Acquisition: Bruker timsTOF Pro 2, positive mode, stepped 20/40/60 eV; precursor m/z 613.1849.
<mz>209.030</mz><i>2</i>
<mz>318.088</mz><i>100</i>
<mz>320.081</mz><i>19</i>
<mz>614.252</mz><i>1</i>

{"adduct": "[2M+Na]+", "formula": "C15H18ClNO3", "rdbe": "7"}
